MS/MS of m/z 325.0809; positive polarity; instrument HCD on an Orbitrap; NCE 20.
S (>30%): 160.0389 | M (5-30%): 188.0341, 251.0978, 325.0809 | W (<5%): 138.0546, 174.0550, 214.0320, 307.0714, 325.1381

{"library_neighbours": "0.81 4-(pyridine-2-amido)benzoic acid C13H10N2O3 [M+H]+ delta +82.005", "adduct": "[M+H]+", "formula": "C17H12N2O5", "smiles": "O=C(CN1C(=O)c2ccccc2C1=O)Nc1ccc2c(c1)OCO2"}
